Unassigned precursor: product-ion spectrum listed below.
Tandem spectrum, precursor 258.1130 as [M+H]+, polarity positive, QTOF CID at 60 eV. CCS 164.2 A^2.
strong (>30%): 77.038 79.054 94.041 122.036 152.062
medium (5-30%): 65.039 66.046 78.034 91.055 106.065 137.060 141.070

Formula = C15H15NO3
Smiles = c1c(COc2ccccc2OC)cccc1C(N)=O
